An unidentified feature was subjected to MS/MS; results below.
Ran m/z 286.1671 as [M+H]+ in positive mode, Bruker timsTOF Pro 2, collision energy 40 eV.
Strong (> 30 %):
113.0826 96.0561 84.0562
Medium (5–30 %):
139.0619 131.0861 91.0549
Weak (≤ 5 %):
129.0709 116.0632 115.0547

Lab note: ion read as [M+H]+, so M = 286.1671 - 1.0073 = 285.1598 Da.
The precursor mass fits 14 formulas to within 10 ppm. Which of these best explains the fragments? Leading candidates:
C12H20FN5O2 -1.0 ppm, 98%
C13H24N3O2P -2.8 ppm, 77%
C15H19N5O +3.0 ppm, 100%
C12H23N5OS -8.8 ppm, 98%
Preferred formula C15H19N5O -- +3.0 ppm, RDBE 9, strongest fragment support.
Annotated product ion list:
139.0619 C5H7N4O+, loss of C10H13N
131.0861 C10H11+, loss of C5H9N5O
129.0709 C10H9+, loss of C5H11N5O
113.0826 C4H9N4+, loss of C11H11NO
96.0561 C4H6N3+, loss of C11H14N2O
91.0549 C7H7+, loss of C8H13N5O; benzyl/tropylium
84.0562 C3H6N3+, loss of C12H14N2O
Substructures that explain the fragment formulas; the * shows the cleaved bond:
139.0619 *C(=O)NCc1ncnn1C
131.0861 *C1CC(c2ccccc2)C1
129.0709 *C1CC(c2ccccc2)C1
113.0826 *NCc1ncnn1C
Result: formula C15H19N5O, SMILES Cn1ncnc1CNC(=O)NC1CC(c2ccccc2)C1
